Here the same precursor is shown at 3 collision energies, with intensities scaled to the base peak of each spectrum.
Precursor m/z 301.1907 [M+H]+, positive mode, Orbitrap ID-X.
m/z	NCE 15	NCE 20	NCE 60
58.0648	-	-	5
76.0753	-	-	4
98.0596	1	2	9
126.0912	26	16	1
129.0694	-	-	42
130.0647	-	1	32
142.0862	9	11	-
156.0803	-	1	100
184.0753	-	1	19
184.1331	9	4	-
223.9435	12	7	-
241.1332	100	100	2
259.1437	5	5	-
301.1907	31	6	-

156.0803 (C11H10N+) becomes the base peak at high energy, while 241.1332 (C15H17N2O+) holds that role at low energy.
Assign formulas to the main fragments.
241.1332 C15H17N2O+; 184.0753 C12H10NO+; 156.0803 C11H10N+; 142.0862 C7H12NO2+; 130.0647 C9H8N+; 129.0694 C10H9+; 126.0912 C7H12NO+
Formula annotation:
C18H24N2O2
Q: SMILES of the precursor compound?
CC(C)OCCCN1C(=O)CCC1c1c[nH]c2ccccc12
